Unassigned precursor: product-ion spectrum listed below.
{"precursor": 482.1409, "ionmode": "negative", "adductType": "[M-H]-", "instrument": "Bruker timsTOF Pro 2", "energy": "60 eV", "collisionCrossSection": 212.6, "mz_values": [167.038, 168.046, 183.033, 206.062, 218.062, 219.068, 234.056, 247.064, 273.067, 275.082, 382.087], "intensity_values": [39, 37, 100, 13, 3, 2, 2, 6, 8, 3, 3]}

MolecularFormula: C24H25N3O6S. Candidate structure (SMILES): CC(C)(C)OC(=O)NCCOc1cccc(NS(=O)(=O)c2ccc3c4c(cccc24)C(=O)N3)c1.
